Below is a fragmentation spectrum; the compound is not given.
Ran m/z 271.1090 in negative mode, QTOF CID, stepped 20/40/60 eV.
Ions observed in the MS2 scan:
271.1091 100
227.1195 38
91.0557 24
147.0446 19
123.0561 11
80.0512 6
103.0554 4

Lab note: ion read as [M-H]-, so M = 271.1090 + 1.0073 = 272.1163 Da.
Candidates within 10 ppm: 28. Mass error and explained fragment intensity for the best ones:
C15H16N2O3 +0.7 ppm, 100%
C12H17FN2O4 -3.5 ppm, 100%
C9H17N6O2P +4.5 ppm, 100%
C13H21O4P -5.4 ppm, 83%
Equal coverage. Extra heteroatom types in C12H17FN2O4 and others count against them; C15H16N2O3 stands (+0.7 ppm, RDBE 9).
Working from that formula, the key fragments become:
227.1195 C14H15N2O-, loss of carbon dioxide (CO2)
147.0446 C9H7O2-, loss of C6H8N2O
123.0561 C6H7N2O-, loss of C9H8O2
103.0554 C8H7-, loss of C7H8N2O3
91.0557 C7H7-, loss of C8H8N2O3
80.0512 C5H6N-, loss of C10H9NO3
Putative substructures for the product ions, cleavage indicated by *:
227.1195 *C(Cc1ccccc1)NC(=O)c1cccn1C
147.0446 *C(Cc1ccccc1)C(=O)O
123.0561 *NC(=O)c1cccn1C
103.0554 *C(*)Cc1ccccc1
Answer: C15H16N2O3, Cn1cccc1C(=O)NC(Cc1ccccc1)C(=O)O
